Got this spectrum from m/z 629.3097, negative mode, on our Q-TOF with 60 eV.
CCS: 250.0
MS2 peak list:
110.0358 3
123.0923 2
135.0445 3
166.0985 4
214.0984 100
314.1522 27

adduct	[2M-H]-
formula	C17H21N3O3
fragments	314.1522 C17H20N3O3-; 214.0984 C12H12N3O-; 166.0985 C8H12N3O-; 135.0445 C8H7O2-
groups	carboxylic acid; amide; benzene ring; pyrazole
smiles	CC(C)(C)n1cc(C(=O)NCCc2ccc(C(=O)O)cc2)cn1
name	4-{2-[(1-tert-butyl-1H-pyrazol-4-yl)formamido]ethyl}benzoic acid
